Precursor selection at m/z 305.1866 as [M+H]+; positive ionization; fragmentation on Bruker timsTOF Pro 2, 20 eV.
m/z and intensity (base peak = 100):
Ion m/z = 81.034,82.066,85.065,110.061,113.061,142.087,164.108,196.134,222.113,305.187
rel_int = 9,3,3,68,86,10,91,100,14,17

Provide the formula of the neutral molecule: C17H24N2O3
Structure, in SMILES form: COCC1(C(=O)N2CCC(Oc3ccncc3C)CC2)CC1
